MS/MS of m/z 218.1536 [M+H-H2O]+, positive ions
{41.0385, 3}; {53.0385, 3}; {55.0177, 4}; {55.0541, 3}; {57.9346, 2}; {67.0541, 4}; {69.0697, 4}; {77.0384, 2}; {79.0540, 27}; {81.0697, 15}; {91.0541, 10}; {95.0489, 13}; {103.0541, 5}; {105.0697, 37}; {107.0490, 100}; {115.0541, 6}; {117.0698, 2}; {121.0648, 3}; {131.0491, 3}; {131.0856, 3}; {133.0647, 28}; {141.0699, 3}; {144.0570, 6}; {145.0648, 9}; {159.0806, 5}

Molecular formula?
C14H21NO2
Key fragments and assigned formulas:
133.0647 C9H9O+, 107.0490 C7H7O+, 105.0697 C8H9+, 81.0697 C6H9+, 79.0540 C6H7+
Are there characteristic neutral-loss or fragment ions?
91.0541 = benzyl/tropylium
So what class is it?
Organic oxygen compounds > Organooxygen compounds > Alcohols and polyols
Suggested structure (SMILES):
NCC(c1ccc(O)cc1)C1(O)CCCCC1
MS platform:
Orbitrap ID-X
Energy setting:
NCE 60
